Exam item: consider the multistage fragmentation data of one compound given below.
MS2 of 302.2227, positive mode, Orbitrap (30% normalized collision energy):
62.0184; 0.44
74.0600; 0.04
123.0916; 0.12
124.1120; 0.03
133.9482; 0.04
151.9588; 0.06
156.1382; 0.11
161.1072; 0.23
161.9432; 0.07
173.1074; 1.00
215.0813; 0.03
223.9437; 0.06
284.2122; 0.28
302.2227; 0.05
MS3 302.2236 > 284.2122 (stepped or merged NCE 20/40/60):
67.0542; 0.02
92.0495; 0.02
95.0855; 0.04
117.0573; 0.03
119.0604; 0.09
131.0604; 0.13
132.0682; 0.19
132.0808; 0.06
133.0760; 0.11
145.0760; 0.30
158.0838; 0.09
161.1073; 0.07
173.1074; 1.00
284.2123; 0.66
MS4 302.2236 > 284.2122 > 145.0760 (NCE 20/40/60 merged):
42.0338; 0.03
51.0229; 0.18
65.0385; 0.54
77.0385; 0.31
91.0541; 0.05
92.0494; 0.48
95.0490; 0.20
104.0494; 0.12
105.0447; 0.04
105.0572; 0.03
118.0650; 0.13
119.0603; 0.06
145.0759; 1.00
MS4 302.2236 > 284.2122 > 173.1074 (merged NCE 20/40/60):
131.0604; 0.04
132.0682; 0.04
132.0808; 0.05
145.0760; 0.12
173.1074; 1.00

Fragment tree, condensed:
C18H28N3O+ -(H2O)-> C18H26N3+ -(C9H17N)-> C9H9N2+
C18H28N3O+ -(H2O)-> C18H26N3+ -(C7H13N)-> C11H13N2+
1. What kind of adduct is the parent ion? [M+H]+
2. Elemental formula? C18H27N3O
3. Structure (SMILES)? CCCn1c(CNCC2(O)CCCCC2)nc2ccccc21
